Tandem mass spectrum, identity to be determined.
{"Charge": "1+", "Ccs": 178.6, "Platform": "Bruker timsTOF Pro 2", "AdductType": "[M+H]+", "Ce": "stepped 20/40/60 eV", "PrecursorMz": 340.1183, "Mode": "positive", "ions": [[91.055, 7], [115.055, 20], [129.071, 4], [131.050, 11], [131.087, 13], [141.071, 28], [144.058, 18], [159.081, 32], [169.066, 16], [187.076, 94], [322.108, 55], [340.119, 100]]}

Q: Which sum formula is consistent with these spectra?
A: C19H17NO5
Q: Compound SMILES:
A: O=C(O)c1cc(NC(=O)C2CC23CCOc2ccccc23)ccc1O
